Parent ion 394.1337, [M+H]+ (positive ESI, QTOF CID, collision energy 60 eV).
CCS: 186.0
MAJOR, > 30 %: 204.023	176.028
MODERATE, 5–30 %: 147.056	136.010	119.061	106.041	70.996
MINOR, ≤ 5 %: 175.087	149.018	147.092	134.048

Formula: C20H19N5O2S
Smiles: CC(=O)N1CCCN(C(=O)c2sc(-c3ncccn3)nc2C)c2ccccc21
